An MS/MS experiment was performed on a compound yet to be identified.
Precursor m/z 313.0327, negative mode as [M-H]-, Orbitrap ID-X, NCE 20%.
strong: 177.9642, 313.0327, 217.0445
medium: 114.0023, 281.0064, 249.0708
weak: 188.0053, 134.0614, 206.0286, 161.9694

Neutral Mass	314.0395
Fragments	281.0064 C11H9N2O3S2-; 177.9642 C4H4NO3S2-; 134.0614 C8H8NO-; 114.0023 C4H4NOS-
Formula	C12H14N2O4S2
Smiles	CCN(c1cccc(O)c1)S(=O)(=O)c1csnc1OC
